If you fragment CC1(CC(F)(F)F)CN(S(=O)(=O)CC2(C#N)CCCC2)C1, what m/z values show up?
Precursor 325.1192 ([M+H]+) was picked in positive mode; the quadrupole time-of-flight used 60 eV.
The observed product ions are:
# high, above 30% of base peak
81.0710, 95.0864, 79.0554, 108.0821, 91.0551, 77.0402, 110.0972
# mid, 5-30%
152.0695, 234.1473, 97.0455, 80.0508, 94.0659, 93.0709, 109.0771, 96.0823, 112.0561, 132.0627, 82.0662, 92.0525, 93.0582
CCS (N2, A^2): 167.8
